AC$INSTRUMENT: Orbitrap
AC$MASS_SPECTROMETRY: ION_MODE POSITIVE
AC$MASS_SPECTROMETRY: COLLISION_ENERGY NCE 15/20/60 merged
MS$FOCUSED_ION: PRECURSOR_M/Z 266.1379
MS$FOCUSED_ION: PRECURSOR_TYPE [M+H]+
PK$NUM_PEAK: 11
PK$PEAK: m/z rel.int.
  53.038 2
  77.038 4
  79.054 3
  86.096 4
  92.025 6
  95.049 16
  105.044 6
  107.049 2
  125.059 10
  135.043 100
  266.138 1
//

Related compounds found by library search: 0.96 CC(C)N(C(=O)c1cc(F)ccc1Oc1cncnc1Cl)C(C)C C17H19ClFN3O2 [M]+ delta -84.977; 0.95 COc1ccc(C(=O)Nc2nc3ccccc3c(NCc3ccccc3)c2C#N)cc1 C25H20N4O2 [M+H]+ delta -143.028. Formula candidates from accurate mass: C9H20ClN5O2 (+0.3 ppm), C8H20N5O3P (+0.9 ppm), C12H21F2NOS (-2.1 ppm), C14H19NO4 (-3.0 ppm); 6 CHNOPSFCl formulas within 5 ppm. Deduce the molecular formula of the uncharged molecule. C14H19NO4. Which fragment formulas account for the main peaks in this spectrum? 135.043 C8H7O2+; 125.059 C7H9O2+; 95.049 C6H7O+; 92.025 C6H4O+; 77.038 C6H5+. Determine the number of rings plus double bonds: 6. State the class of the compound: Organic acids and derivatives > Carboxylic acids and derivatives > Amino acids, peptides, and analogues. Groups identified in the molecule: carboxylic acid, amide, methoxy, benzene ring. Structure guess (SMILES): COc1ccc(C(=O)NC(CC(C)C)C(=O)O)cc1.
